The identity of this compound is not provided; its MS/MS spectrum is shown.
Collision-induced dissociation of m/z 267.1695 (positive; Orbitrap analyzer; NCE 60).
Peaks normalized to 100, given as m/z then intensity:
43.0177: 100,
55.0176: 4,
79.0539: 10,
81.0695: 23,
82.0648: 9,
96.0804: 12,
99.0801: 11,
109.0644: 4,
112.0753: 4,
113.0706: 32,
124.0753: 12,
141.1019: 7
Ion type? [M+H]+. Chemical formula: C14H22N2O3. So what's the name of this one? 7-(3,5-dimethyloxolane-2-carbonyl)-2,7-diazaspiro[4.4]nonan-3-one. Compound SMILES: CC1CC(C)C(C(=O)N2CCC3(CNC(=O)C3)C2)O1.
